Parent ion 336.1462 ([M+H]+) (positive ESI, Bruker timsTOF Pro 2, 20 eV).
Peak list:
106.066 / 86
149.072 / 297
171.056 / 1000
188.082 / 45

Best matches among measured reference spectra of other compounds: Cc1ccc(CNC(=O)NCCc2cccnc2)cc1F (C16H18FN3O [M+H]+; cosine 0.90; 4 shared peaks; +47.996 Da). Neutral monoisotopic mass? 335.1382. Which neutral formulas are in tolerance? C13H20F3N5S (-0.7 ppm), C18H17N5O2 (+2.1 ppm), C16H22N3O3P (-2.8 ppm), C11H22FN7S2 (+8.1 ppm), C13H15F2N9 (-8.7 ppm); 50 CHNOPSFCl formulas within 10 ppm. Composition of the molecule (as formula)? C18H17N5O2. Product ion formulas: 171.056 C10H7N2O+, 149.072 C8H9N2O+, 106.066 C7H8N+. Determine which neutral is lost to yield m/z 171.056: C8H11N3O. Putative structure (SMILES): NC(=O)Nc1ccc(CNC(=O)c2ccccc2-n2cccn2)cc1.
